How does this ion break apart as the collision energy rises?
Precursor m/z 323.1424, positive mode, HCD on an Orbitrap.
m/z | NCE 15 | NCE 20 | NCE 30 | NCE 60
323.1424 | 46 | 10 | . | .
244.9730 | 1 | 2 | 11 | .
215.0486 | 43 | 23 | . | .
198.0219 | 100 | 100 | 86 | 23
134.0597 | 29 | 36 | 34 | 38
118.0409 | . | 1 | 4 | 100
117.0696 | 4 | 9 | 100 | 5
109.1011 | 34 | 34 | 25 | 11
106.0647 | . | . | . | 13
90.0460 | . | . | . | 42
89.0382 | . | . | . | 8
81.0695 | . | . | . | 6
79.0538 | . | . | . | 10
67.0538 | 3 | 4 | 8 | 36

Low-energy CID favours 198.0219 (C8H8NO3S+), whereas high-energy CID favours 118.0409 (C8H6O+).
{"adduct": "[M+H]+", "fragments": "215.0486 C8H11N2O3S+, 198.0219 C8H8NO3S+, 134.0597 C8H8NO+, 118.0409 C8H6O+, 109.1011 C8H13+, 106.0647 C7H8N+, 90.0460 C7H6+, 67.0538 C5H7+", "formula": "C16H22N2O3S", "smiles": "NS(=O)(=O)Cc1cccc(C(=O)NC2CC23CCCCC3)c1"}
